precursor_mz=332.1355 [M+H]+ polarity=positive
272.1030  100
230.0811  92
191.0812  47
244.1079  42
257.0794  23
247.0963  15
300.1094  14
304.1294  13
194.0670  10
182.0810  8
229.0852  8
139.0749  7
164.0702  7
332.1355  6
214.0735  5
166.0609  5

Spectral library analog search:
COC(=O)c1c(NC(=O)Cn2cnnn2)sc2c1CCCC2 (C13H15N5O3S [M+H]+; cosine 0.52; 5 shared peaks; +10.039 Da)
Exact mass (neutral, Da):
331.1281
Which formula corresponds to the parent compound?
C15H17N5O4
Neutral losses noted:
CH4O (methanol) to 300.1094
Which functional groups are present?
ester; methoxy; benzene ring
Identify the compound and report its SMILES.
COC(=O)C1=C(C)Nc2nnnn2C1c1ccc(OC)cc1OC
Which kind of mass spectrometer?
Orbitrap ID-X
Which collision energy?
20% (normalized)
